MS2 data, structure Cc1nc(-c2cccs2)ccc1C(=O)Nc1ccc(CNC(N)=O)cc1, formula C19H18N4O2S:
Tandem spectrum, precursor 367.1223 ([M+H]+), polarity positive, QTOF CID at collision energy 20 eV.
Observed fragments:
202.032, 86
204.030, 6
295.090, 32
297.088, 4
307.090, 43
309.089, 3
350.096, 11
367.123, 100
